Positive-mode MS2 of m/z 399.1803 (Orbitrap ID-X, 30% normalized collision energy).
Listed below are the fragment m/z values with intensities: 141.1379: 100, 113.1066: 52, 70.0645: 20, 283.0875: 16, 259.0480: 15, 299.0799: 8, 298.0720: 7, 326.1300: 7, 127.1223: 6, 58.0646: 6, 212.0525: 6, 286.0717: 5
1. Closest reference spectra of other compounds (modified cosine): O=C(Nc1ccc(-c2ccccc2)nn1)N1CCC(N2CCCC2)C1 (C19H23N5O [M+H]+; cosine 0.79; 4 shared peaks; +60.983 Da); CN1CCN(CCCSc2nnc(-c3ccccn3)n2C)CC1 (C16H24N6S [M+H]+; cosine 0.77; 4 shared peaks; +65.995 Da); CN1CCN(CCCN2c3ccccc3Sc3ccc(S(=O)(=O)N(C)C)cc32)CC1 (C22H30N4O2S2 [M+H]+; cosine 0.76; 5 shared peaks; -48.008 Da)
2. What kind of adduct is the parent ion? [M]+
3. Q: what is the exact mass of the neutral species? 399.1803
4. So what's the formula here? C22H29N3S2
5. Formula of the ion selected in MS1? C22H29N3S2+
6. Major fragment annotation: 299.0799 C17H17NS2+, 298.0720 C17H16NS2+, 259.0480 C14H13NS2+, 141.1379 C8H17N2+, 127.1223 C7H15N2+, 113.1066 C6H13N2+, 70.0645 C4H8N+, 58.0646 C3H8N+
7. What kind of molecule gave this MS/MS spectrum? Phenothiazines
8. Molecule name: thiethylperazine
9. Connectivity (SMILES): CCSc1ccc2c(c1)N(CCCN1CCN(C)CC1)c1ccccc1S2
